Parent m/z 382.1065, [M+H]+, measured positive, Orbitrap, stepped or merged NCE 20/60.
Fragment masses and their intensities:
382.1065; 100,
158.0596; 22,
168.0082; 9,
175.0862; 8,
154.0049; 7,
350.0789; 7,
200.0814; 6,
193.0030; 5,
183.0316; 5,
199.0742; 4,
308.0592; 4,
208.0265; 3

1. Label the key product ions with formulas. 350.0789 C18H13ClN5O+, 154.0049 C7H5ClNO+
2. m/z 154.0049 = C7H5ClNO+
3. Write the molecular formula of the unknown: C19H16ClN5O2
4. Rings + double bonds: 14
5. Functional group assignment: methoxy; aniline nitrogen; benzene ring; furan; aryl chloride
6. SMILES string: COc1ccc(Cl)cc1Nc1nc(N)nc(-c2oc3ccccc3c2C)n1
